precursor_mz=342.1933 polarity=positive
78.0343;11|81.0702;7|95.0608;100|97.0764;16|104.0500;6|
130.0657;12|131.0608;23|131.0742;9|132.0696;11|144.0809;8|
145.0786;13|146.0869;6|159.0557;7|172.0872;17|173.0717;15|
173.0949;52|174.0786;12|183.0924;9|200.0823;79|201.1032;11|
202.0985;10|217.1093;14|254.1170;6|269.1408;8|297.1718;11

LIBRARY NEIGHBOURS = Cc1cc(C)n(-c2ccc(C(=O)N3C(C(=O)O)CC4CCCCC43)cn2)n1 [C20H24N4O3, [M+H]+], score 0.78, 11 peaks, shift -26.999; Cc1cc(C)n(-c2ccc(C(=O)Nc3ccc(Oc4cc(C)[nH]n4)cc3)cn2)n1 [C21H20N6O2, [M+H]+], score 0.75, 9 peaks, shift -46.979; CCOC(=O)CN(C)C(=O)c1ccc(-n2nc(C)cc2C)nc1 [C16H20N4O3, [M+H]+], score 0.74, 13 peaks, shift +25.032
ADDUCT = [M+H]+
NEUTRAL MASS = 341.1852
CANDIDATE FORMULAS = C18H23N5O2 (+2.5 ppm), C18H31NOS2 (+3.9 ppm), C10H27N7O4S (+4.4 ppm), C16H22F3N5 (+9.7 ppm); 32 CHNOPSFCl formulas within 10 ppm
FORMULA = C18H23N5O2
FRAGMENTS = 297.1718 C17H21N4O+; 217.1093 C11H13N4O+; 201.1032 C12H13N2O+; 200.0823 C11H10N3O+; 172.0872 C10H10N3+; 97.0764 C5H9N2+; 95.0608 C5H7N2+; 78.0343 C5H4N+
NEUTRAL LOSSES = CH3NO (formamide (or NH3 + CO)) to 297.1718
SMILES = c1nc(-n2nc(C)cc2C)ccc1C(=O)NC1(C(N)=O)CCCCC1
INSTRUMENT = Bruker timsTOF Pro 2
COLLISION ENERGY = 60 eV
CCS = 190.7
